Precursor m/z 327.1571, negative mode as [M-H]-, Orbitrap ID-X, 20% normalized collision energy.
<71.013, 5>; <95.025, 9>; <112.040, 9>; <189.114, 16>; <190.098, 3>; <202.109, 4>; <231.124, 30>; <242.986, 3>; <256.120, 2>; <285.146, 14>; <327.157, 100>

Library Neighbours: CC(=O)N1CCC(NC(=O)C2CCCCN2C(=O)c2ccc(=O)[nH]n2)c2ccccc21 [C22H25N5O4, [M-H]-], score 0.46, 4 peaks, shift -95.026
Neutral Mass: 328.1648
Formula: C16H20N6O2
Fragments: 285.146 C14H17N6O-, 231.124 C12H15N4O-, 202.109 C10H12N5-, 189.114 C10H13N4-, 112.040 C5H6NO2-, 95.025 C4H3N2O-
Neutral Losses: C2H2O (ketene) to 285.146
Smiles: CC(=O)N1CC(C(=O)Nc2cc(C(C)C)nn2-c2ncccn2)C1
